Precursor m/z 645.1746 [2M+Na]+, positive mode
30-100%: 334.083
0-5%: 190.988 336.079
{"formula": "C15H18ClNO4", "rdbe": "7", "instrument": "Bruker timsTOF Pro 2", "collision_energy": "stepped 20/40/60 eV", "ccs": "240.8"}
